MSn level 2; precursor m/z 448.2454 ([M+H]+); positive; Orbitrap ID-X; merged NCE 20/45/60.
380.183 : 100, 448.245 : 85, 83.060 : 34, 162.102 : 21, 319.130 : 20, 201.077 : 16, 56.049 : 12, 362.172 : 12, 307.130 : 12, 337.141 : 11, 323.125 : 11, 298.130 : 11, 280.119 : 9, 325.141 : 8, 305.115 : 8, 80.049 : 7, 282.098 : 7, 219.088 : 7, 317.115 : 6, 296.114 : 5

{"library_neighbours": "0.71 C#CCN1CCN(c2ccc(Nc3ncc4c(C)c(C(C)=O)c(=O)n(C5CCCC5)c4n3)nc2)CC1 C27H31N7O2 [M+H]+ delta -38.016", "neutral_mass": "447.2383", "formula": "C24H29N7O2", "class": "Organoheterocyclic compounds > Diazinanes > Piperazines", "smiles": "CC(=O)c1c(C)c2cnc(Nc3ccc(N4CCNCC4)cn3)nc2n(C2CCCC2)c1=O", "name": "Palbociclib"}
